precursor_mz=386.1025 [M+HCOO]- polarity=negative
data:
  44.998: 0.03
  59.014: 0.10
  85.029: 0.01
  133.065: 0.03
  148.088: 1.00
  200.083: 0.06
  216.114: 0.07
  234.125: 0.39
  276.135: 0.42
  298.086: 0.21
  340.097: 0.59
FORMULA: C14H19N3O5S
PRECURSOR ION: C15H20N3O7S-
FRAGMENTS: 340.097 C14H18N3O5S-; 276.135 C14H18N3O3-; 148.088 C8H10N3-
GROUPS: ester, amide, aniline nitrogen, sulfonamide, benzene ring
SMILES: CC(=O)OC(C)(C)C(=O)Nc1ccc2c(c1)N(C)S(=O)(=O)N2C
INSTRUMENT: Orbitrap ID-X
COLLISION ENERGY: stepped or merged NCE 15/20/60
